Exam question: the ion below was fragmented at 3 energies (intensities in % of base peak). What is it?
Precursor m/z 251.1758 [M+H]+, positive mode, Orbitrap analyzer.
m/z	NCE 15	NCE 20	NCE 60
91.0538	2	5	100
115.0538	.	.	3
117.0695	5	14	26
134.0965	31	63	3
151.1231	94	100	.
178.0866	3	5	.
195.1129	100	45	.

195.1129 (C10H15N2O2+) rules the low-energy spectrum, and 91.0538 (C7H7+) rules the high-energy one.
fragments: 195.1129 C10H15N2O2+; 151.1231 C9H15N2+; 134.0965 C9H12N+; 117.0695 C9H9+; 91.0538 C7H7+
formula: C14H22N2O2
class: Benzene and substituted derivatives / Phenethylamines
smiles: CC(C)(C)OC(=O)NC(CN)Cc1ccccc1
